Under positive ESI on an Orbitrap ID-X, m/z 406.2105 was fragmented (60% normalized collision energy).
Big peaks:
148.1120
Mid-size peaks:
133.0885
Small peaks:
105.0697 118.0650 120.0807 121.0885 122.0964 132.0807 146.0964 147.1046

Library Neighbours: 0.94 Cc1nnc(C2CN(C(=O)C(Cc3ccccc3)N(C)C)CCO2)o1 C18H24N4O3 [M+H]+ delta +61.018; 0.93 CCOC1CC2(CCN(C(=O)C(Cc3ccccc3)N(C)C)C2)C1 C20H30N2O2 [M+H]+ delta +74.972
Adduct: [M+H]+
Candidate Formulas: C22H26F3N3O (+1.1 ppm), C12H33ClN7O4P (+3.0 ppm), C21H31ClF3NO (-3.5 ppm), C18H35Cl2F2NO2 (+4.8 ppm); 41 CHNOPSFCl formulas within 5 ppm
Formula: C22H26F3N3O
Fragments: 148.1120 C10H14N+; 133.0885 C9H11N+
Rdbe: 10
Groups: amide; secondary amine; aniline nitrogen; benzene ring; pyrrolidine; trifluoromethyl
Smiles: CC(NC(=O)C1CNCC1c1ccc(C(F)(F)F)cc1)c1ccc(N(C)C)cc1
